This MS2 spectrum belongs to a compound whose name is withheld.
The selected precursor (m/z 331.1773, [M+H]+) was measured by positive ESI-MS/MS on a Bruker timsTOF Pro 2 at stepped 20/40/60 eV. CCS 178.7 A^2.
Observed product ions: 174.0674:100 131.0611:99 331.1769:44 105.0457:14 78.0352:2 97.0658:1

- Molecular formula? C17H22N4O3
- Write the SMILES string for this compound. O=C(NCc1cn2ccccc2n1)N1CCOC2(CCCOC2)C1
- Putative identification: N-({imidazo[1,2-a]pyridin-2-yl}methyl)-1,8-dioxa-4-azaspiro[5.5]undecane-4-carboxamide
